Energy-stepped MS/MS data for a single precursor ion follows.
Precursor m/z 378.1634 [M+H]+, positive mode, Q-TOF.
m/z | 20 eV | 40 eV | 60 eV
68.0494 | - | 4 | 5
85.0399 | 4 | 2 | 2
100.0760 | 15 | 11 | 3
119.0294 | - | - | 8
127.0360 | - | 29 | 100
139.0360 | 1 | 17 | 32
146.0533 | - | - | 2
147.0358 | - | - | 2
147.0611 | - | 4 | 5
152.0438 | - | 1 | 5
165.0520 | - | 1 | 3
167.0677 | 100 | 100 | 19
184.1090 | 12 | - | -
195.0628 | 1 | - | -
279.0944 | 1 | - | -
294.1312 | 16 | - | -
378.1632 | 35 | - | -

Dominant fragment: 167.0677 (C10H9F2+) at low energy, 127.0360 (C7H5F2+) at high energy.
formula	C19H21F2N3O3
smiles	COC1CC(c2nnc(C)o2)N(C(=O)C2(c3ccc(F)cc3F)CCC2)C1
